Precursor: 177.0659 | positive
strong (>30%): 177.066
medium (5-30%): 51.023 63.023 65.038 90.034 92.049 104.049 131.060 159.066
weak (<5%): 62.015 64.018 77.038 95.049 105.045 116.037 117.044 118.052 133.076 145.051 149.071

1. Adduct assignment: [M+H]+
2. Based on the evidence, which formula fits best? C9H8N2O2
3. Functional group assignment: carboxylic acid, benzene ring, imidazole
4. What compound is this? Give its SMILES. Cn1cnc2cccc(C(=O)O)c21
5. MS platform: Orbitrap ID-X, MSn scans merged into one pseudo-MS2
6. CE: stepped or merged NCE 20/40/45/60
